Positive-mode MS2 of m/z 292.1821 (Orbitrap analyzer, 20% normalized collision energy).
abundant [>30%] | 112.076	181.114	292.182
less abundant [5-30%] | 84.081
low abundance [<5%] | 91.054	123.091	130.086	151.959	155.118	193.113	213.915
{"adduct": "[M+H]+", "neutral_mass": "291.1747", "candidate_formulas": "C16H22FN3O (+0.5 ppm), C18H26ClN (-1.9 ppm), C13H23F2N3O2 (-3.5 ppm), C19H21N3 (+4.4 ppm), C11H22F5N3 (+4.9 ppm)", "formula": "C16H22FN3O", "precursor_ion": "C16H23FN3O+", "smiles": "CC1(C(=O)N2CCN(c3ccccc3F)CC2)CCNC1"}
